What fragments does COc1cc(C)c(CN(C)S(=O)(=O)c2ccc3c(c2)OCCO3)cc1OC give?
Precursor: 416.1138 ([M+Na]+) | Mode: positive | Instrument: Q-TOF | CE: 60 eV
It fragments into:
```
[105.070, 9] [C8H9+]
[107.049, 11] [C7H7O+]
[121.065, 22] [C8H9O+]
[122.073, 15] [C8H10O+]
[149.060, 7] [C9H9O2+]
[150.068, 9] [C9H10O2+]
[165.092, 100] [C10H13O2+]
```
